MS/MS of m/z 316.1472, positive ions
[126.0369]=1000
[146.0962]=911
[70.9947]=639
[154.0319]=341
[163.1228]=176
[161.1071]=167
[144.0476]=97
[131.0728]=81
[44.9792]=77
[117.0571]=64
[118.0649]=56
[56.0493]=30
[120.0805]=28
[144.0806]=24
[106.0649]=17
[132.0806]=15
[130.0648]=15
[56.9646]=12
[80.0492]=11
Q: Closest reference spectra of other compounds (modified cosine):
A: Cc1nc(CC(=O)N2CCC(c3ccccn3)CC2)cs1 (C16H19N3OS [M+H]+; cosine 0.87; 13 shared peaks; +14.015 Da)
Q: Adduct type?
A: [M+H]+
Q: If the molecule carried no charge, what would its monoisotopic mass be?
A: 315.1405
Q: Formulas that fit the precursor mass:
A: C9H25N5O3S2 (+0.1 ppm), C16H23ClFNO2 (-0.7 ppm), C17H21N3OS (-1.9 ppm), C9H23ClFN7S (-2.8 ppm), C19H22ClNO (+3.0 ppm); 16 CHNOPSFCl formulas within 5 ppm
Q: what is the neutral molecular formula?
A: C17H21N3OS
Q: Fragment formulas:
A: 163.1228 C10H15N2+; 161.1071 C10H13N2+; 154.0319 C7H8NOS+; 146.0962 C10H12N+; 126.0369 C6H8NS+
Q: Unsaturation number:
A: 9
Q: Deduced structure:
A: CCc1nc(CC(=O)N2CCC(c3ccccn3)CC2)cs1
Q: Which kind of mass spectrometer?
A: Orbitrap ID-X
Q: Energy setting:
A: 60% (normalized)
